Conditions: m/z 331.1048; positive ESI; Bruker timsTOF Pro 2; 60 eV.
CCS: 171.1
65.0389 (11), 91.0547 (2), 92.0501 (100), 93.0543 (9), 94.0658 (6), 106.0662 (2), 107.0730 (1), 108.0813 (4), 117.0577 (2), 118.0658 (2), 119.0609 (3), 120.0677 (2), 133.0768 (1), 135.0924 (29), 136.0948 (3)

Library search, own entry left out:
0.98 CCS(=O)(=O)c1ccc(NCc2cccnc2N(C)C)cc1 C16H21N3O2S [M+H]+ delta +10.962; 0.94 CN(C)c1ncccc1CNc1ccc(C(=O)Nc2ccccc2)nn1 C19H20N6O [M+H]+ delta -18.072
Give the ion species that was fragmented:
[M+H]+
Anyone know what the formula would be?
C16H18N4S2
Inferred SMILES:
CN(C)c1ncccc1CNCc1csc(-c2cccs2)n1
